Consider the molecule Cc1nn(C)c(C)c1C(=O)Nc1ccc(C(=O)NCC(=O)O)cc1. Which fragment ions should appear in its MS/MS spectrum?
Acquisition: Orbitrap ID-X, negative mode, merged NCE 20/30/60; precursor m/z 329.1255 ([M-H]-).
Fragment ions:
(41.9981, 12) | (68.0248, 7) | (92.0500, 27) | (100.0036, 6) | (109.0767, 5) | (149.0715, 8) | (175.0508, 8) | (184.0507, 5) | (228.1137, 49) | (258.1250, 5) | (285.1351, 100) | (329.1226, 77)
